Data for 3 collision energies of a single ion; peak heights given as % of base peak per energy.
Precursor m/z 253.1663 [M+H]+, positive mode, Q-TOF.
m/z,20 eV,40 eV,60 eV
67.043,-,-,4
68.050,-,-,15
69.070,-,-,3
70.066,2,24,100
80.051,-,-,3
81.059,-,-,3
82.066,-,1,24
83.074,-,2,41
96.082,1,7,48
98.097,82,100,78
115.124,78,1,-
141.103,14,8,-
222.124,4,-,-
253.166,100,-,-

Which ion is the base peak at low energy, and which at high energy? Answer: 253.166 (C12H21N4O2+) and 70.066 (C4H8N+), respectively.
FRAGMENTS: 141.103 C7H13N2O+; 115.124 C6H15N2+; 98.097 C6H12N+; 96.082 C6H10N+; 83.074 C5H9N+; 82.066 C5H8N+; 70.066 C4H8N+; 68.050 C4H6N+
FORMULA: C12H20N4O2
SMILES: Cc1noc(C)c1NC(=O)NC1CCN(C)CC1
